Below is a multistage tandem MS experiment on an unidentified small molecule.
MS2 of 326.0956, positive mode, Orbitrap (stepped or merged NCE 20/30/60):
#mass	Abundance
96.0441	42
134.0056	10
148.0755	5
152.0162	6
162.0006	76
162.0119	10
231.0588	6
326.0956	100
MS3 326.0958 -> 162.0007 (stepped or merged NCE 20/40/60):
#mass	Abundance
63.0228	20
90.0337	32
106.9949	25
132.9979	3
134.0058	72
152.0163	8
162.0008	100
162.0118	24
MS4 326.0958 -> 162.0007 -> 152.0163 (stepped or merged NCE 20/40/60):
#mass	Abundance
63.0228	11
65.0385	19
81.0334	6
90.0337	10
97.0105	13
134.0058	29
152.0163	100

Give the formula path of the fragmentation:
C17H16N3O2S+ -(C9H12N2O)-> C8H4NOS+
1. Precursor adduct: [M+H]+
2. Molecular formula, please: C17H15N3O2S
3. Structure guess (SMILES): O=C(c1ccc2ncsc2c1)N1CC(COc2cccnc2)C1
